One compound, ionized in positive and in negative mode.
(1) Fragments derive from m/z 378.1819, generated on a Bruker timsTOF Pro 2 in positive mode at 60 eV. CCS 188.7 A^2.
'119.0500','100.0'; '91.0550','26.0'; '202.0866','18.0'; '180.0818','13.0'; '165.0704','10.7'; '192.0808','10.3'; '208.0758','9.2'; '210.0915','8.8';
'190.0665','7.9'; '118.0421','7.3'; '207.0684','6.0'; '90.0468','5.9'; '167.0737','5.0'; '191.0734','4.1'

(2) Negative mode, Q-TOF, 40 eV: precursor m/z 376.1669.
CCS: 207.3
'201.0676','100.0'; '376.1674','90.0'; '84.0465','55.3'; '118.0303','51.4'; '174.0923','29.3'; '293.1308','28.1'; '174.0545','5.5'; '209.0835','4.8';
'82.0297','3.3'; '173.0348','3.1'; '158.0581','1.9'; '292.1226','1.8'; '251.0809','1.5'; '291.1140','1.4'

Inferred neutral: 377.1746 from 378.1819 as [M+H]+; 377.1742 from 376.1669 as [M-H]-
Formula	C22H23N3O3
Fragments	from the [M+H]+ precursor, 202.0866 C12H12NO2+, 192.0808 C14H10N+, 180.0818 C13H10N+, 119.0500 C8H7O+, 91.0550 C7H7+
Smiles	O=C(Nc1cccc(C(=O)NC2CC2)c1)c1cccc(CN2CCCC2=O)c1
